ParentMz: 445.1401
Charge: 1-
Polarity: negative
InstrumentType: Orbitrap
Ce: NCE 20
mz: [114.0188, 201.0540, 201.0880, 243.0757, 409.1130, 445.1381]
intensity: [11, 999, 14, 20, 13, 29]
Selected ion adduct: [M-H]-. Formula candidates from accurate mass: C12H25Cl2FN10O3 (+0.4 ppm), C25H22N2O6 (-0.9 ppm), C19H27ClF4O5 (-2.1 ppm); 129 CHNOPSFCl formulas within 5 ppm. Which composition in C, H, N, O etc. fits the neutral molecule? C25H22N2O6. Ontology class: Carboxylic acids and derivatives / Amino acids, peptides, and analogues. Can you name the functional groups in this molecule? carboxylic acid; amide; benzene ring; indole. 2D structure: O=C(COc1ccc2c3c(c(=O)oc2c1)CCC3)NC(Cc1c[nH]c2ccccc12)C(=O)O.
